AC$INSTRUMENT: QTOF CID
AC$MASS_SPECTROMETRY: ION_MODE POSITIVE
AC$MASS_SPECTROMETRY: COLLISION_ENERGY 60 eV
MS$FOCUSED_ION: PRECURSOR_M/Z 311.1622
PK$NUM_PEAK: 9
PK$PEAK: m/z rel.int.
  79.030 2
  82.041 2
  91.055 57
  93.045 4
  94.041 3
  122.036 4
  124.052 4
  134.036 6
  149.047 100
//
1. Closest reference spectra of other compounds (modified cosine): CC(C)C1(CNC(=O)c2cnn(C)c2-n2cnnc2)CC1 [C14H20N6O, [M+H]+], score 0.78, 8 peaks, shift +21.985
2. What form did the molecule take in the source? [M+H]+
3. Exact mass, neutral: 310.1542
4. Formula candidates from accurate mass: C18H21F3O (+1.5 ppm), C16H18N6O (+2.3 ppm), C15H22N2O5 (+6.6 ppm); 33 CHNOPSFCl formulas within 10 ppm
5. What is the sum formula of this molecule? C16H18N6O
6. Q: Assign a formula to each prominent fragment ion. 134.036 C6H4N3O+; 124.052 C5H6N3O+; 122.036 C5H4N3O+; 93.045 C5H5N2+; 91.055 C7H7+
7. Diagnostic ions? 91.055 = benzyl/tropylium
8. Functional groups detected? amide, benzene ring, pyrazole
9. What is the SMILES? Cn1ncc(C(=O)NCCCc2ccccc2)c1-n1cnnc1
